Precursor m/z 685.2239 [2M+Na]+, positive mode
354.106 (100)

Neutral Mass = 331.1168
Formula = C16H17N3O5
Precursor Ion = C32H34N6NaO10+
Instrument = Bruker timsTOF Pro 2
Collision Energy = 40 eV
Ccs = 241.3
